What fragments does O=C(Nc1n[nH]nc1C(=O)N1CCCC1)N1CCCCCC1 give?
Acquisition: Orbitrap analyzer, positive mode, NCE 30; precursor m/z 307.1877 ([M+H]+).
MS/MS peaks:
- tall (over 30%): 208.0829 [C8H10N5O2+]	100.1119 [C6H14N+]
- medium (5 to 30%): 126.0911 [C7H12NO+]
- short (up to 5%): 55.0541 [C4H7+]	83.0853 [C6H11+]	98.0962 [C6H12N+]
